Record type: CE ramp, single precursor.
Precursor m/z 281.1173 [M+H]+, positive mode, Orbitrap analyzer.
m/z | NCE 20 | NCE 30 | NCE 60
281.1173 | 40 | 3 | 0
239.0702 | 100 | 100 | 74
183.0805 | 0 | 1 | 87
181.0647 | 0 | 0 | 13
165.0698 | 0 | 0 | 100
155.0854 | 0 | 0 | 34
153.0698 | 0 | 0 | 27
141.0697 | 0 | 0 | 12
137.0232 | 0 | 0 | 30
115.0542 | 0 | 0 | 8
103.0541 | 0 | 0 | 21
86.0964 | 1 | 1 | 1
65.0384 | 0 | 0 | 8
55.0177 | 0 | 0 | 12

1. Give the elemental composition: C18H16O3
2. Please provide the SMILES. CC(C)Oc1ccc2c(=O)c(-c3ccccc3)coc2c1
3. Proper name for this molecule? ipriflavone
